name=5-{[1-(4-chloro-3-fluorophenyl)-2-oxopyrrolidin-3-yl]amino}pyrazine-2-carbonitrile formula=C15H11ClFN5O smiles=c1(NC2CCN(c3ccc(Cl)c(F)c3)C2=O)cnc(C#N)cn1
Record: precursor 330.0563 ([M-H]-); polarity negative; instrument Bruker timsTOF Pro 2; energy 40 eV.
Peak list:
104.0243 <7> C5H2N3-
118.0408 <100> C6H4N3-
130.0404 <3> C7H4N3-
132.0203 <7> C6H2N3O-
143.0359 <9> C7H3N4-
144.0020 <7> C6H4ClFN-
144.0439 <10> C9H6NO-
145.0517 <89> C7H5N4-
158.0235 <2>
159.0677 <2> C8H7N4-
172.0388 <4>
173.0465 <7> C8H5N4O-
